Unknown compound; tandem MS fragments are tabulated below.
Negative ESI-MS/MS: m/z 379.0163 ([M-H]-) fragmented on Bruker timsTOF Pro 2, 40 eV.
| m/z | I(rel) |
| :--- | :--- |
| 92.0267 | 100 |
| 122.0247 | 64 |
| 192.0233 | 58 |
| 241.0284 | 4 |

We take [M-H]-, so the intact neutral weighs 379.0163 + 1.0073 = 380.0236 Da.
formula_candidates=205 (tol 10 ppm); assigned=C16H13ClN2O5S; error=+0.5 ppm; rdbe=11
My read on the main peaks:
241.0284 C9H9N2O4S-, loss of C7H3ClO
192.0233 C10H7ClNO-, loss of C6H5NO4S
122.0247 C6H4NO2-, loss of C10H8ClNO3S
Which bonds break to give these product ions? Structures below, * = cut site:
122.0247 *c1cccc([N+](=O)[O-])c1
Confirmed: CN(C(=O)c1cccc([N+](=O)[O-])c1)C1CS(=O)(=O)c2ccc(Cl)cc21 (C16H13ClN2O5S).
